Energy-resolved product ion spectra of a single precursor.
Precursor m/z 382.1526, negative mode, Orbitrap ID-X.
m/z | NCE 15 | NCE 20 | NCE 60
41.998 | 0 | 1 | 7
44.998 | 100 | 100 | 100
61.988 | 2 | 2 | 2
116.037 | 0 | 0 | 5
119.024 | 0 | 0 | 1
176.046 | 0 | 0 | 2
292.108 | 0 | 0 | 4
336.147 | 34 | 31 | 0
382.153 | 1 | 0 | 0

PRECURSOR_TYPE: [M+HCOO]-
Formula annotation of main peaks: 336.147 C18H18N5O2-
What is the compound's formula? C18H19N5O2
Candidate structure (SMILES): O(c1ccc(C(C)(C)C)cc1)c1nnnn1-c1ccc(C(N)=O)cc1
